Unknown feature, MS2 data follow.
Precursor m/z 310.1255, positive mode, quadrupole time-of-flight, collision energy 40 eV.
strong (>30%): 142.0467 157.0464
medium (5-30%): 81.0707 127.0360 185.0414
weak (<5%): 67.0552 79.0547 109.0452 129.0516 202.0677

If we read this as [M+H]+, the neutral should be 310.1255 - 1.0073 = 309.1182 Da.
Taking C16H17F2NO3 from the 34 candidates at 10 ppm (+1.9 ppm error, RDBE 8).
Explained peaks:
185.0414 C9H7F2O2+, loss of C7H11NO
157.0464 C8H7F2O+, loss of C8H11NO2
142.0467 C7H6F2N+, loss of C9H12O3
127.0360 C7H5F2+, loss of C9H13NO3
81.0707 C6H9+, loss of C10H9F2NO3
Give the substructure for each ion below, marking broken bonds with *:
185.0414 *C(C(=O)OC)c1cc(F)ccc1F
157.0464 *C(=O)C(*)c1cc(F)ccc1F
142.0467 *NC(*)c1cc(F)ccc1F
127.0360 *C(*)c1cc(F)ccc1F
Note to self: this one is COC(=O)C(NC(=O)CC1C=CCC1)c1cc(F)ccc1F, C16H17F2NO3.
